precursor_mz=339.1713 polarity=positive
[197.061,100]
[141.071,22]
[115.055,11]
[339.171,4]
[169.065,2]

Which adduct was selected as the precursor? [M+H]+. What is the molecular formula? C20H22N2O3. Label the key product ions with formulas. 197.061 C13H9O2+; 141.071 C11H9+. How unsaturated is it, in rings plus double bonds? 11. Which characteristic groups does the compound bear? amide, benzene ring. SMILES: CC(=O)N1CCCN(C(=O)c2ccc(Oc3ccccc3)cc2)CC1. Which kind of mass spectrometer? Bruker timsTOF Pro 2. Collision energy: stepped 20/40/60 eV. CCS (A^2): 183.9.
